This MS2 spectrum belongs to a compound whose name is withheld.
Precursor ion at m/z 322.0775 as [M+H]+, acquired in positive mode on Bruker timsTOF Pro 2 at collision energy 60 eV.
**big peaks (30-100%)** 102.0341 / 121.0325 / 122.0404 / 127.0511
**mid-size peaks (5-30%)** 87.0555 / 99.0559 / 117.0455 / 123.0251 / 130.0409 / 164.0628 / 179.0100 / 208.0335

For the [M+H]+ case the neutral comes to 322.0775 - 1.0073 = 321.0702 Da.
Accurate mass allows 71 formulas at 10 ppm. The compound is C13H12FN5O2S (+2.0 ppm, 10 rings plus double bonds).
Interpretation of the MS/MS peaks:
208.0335 C9H7FN3S+, loss of C4H6N2O2
164.0628 C8H7FN3+, loss of C5H6N2O2S
127.0511 C5H7N2O2+, loss of C8H6FN3S
99.0559 C4H7N2O+, loss of C9H6FN3OS
87.0555 C3H7N2O+, loss of C10H6FN3OS
Bond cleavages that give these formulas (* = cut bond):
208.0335 *CSc1nnc(-c2ccccc2F)[nH]1
164.0628 *c1nnc(-c2ccccc2F)[nH]1
127.0511 *CC(=O)N1CCNC1=O
87.0555 *N1CCNC1=O
Best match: O=C(CSc1nnc(-c2ccccc2F)[nH]1)N1CCNC1=O [C13H12FN5O2S]
